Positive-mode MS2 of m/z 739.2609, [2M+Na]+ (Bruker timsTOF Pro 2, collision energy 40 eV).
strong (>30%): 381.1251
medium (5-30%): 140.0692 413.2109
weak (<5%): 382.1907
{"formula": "C19H22N2O3S", "smiles": "CS(=O)(=O)Nc1ccc(C(=O)NCC2(c3ccccc3)CCC2)cc1"}
